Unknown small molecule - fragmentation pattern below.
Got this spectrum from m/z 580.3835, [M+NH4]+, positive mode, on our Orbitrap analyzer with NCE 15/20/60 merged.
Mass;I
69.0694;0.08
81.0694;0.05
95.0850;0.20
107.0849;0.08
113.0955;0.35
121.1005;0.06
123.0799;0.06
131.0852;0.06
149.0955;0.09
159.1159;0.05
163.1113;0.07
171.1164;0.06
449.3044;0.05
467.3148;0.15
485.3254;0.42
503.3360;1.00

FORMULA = C32H50O8
SMILES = CC(=O)OC(C)(C)CCC(=O)C(C)(O)C1C(O)CC2(C)C3CC=C4C(CC(O)C(O)C4(C)C)C3(C)C(=O)CC12C
NAME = Cucurbitacin IIa
